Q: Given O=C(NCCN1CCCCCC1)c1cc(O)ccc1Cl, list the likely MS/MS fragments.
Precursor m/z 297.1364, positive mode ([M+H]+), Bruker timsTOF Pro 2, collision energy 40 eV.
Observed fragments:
Big peaks (above 30% of base peak): 198.032, 154.990 | Mid-size peaks (5-30%): 126.995 | Small peaks (below 5%): 126.128, 100.112, 99.000
